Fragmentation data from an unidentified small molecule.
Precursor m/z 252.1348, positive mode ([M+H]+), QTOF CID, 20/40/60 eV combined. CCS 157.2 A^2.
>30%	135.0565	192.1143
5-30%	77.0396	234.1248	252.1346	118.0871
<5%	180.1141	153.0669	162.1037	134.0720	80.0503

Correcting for [M+H]+, the parent compound comes out at 252.1348 - 1.0073 = 251.1275 Da.
9 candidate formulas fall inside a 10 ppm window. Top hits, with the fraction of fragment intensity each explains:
C12H17N3O3 +2.1 ppm, 100%
C10H22NO4P -4.5 ppm, 84%
C10H14FN7 -7.8 ppm, 33%
The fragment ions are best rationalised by C12H17N3O3 (delta +2.1 ppm, RDBE 6).
Fragment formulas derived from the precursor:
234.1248 C12H16N3O2+, loss of water (H2O)
192.1143 C10H14N3O+, loss of acetic acid (C2H4O2)
180.1141 C9H14N3O+, loss of C3H4O2
135.0565 C7H7N2O+, loss of C5H11NO2
118.0871 C5H12NO2+, loss of C7H6N2O
Fragments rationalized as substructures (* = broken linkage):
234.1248 *C(=O)CCN(CC)C(=O)c1cc(C2CC2)[nH]n1
192.1143 *CN(CC)C(=O)c1cc(C2CC2)[nH]n1
180.1141 *N(CC)C(=O)c1cc(C2CC2)[nH]n1
135.0565 *C(=O)c1cc(C2CC2)[nH]n1
Correct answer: CCN(CCC(=O)O)C(=O)c1cc(C2CC2)[nH]n1 with formula C12H17N3O3
